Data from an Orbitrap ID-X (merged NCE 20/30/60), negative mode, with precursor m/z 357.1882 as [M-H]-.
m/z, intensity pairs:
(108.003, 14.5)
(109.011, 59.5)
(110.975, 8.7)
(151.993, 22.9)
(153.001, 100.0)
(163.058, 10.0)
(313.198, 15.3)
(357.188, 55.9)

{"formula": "C22H30O2S", "class": "Lipids and lipid-like molecules > Prenol lipids > Sesquiterpenoids", "smiles": "CC(C)=CCCC(C)=CCCC(C)=CCSc1ccccc1C(=O)O", "name": "Salirasib"}
